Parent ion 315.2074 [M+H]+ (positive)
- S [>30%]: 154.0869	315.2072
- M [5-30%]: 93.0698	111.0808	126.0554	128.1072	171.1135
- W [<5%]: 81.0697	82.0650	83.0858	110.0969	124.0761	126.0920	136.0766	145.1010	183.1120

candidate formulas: C10H28FN6O2P (+1.9 ppm), C19H26N2O2 (+2.2 ppm), C9H24F2N8O2 (+3.5 ppm); 18 CHNOPSFCl formulas within 10 ppm
formula: C19H26N2O2
fragments: 171.1135 C8H15N2O2+, 154.0869 C8H12NO2+, 126.0554 C6H8NO2+, 111.0808 C7H11O+, 93.0698 C7H9+
name: N-{[1-(2-methylphenyl)cyclopropyl]methyl}-2-oxa-7-azaspiro[4.4]nonane-7-carboxamide
smiles: Cc1ccccc1C1(CNC(=O)N2CCC3(CCOC3)C2)CC1
instrument: Bruker timsTOF Pro 2
collision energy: 20 eV
ccs: 176.6
